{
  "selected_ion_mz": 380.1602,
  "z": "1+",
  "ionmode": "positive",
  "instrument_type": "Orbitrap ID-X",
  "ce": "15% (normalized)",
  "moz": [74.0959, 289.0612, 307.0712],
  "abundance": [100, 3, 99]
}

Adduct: [M+H]+
Formula: C21H21N3O4
Neutral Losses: C4H11N (diethylamine) to 307.0712
Rdbe: 13
Smiles: CCN(CC)C(=O)c1ccccc1NC(=O)CN1C(=O)c2ccccc2C1=O
